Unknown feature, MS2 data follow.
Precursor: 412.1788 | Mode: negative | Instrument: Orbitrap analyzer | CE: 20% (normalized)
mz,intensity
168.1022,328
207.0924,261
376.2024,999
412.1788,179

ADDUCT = [M+Cl]-
FORMULA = C23H27N3O2
SMILES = O=C(NC1CCCCCC1CO)C(c1ccccc1)n1cnc2ccccc21
